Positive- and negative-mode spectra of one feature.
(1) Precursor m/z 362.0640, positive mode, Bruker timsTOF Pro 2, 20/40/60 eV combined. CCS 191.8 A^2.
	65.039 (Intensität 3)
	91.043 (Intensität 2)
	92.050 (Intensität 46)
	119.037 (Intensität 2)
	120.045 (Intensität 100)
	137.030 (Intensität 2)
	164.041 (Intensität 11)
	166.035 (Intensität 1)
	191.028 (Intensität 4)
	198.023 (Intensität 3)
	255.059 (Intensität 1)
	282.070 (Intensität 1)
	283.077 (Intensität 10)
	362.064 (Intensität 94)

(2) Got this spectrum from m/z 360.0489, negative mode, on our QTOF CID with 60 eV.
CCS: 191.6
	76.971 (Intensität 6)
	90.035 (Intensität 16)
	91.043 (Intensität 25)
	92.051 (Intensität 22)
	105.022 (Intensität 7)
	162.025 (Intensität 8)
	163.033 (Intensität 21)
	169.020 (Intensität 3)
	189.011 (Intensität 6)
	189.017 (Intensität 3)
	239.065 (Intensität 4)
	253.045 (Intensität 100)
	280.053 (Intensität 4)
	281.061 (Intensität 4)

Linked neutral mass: 361.0567 from 362.0640 as [M+H]+, 361.0562 from 360.0489 as [M-H]-
formula	C16H15N3O3S2
fragments	from the [M+H]+ precursor, 283.077 C15H13N3OS+; 191.028 C9H7N2OS+; 164.041 C8H8N2S+; 120.045 C7H6NO+; 92.050 C6H6N+
smiles	c1ccc(NS(C)(=O)=O)cc1C(=O)Nc1ccc2nc(C)sc2c1
